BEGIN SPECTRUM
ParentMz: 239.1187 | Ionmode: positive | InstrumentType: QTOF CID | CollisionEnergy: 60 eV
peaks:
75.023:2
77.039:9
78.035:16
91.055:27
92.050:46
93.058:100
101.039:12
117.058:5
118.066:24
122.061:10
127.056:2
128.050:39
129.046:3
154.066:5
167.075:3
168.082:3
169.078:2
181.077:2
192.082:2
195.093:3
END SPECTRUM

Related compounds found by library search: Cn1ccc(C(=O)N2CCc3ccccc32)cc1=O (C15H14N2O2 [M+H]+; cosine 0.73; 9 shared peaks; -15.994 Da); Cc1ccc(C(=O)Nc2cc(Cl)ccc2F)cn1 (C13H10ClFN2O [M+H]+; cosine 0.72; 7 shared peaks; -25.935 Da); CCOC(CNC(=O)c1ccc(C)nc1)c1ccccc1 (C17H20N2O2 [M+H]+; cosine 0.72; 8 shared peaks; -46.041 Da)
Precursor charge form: [M+H]+
Which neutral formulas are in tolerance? C12H15FN2O2 (-1.4 ppm), C15H14N2O (+3.4 ppm), C14H19ClO (-4.3 ppm), C7H18N4O3S (+6.1 ppm), C9H16F2N2O3 (-6.2 ppm); 11 CHNOPSFCl formulas within 10 ppm
Elemental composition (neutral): C15H14N2O
Best-matching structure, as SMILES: Cc1ccc(C(=O)N2CCc3ccccc32)cn1
Compound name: 1-(6-methylpyridine-3-carbonyl)-2,3-dihydro-1H-indole
